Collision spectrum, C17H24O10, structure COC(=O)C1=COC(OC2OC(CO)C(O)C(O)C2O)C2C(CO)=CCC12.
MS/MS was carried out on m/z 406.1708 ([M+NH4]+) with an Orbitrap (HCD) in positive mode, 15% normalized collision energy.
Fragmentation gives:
**+++ above 30% of base peak** 209.081 [C11H13O4+], 227.092 [C11H15O5+]
**++ 5-30%** 149.060 [C9H9O2+], 177.055 [C10H9O3+], 181.086 [C10H13O3+], 191.070 [C11H11O3+]
